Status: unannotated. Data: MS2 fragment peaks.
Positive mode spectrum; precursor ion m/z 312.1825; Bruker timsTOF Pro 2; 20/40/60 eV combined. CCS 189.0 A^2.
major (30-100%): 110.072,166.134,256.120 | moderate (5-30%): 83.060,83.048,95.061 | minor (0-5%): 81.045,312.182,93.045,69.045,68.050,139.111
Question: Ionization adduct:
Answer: [M+H]+
Question: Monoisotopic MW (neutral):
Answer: 311.1746
Question: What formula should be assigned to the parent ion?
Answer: C17H22N5O+
Question: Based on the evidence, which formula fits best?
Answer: C17H21N5O
Question: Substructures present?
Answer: amide, nitrile, benzene ring, pyrazole
Question: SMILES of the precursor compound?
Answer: CC(Nc1cnn(C(C)(C)C)c1)C(=O)Nc1cccc(C#N)c1
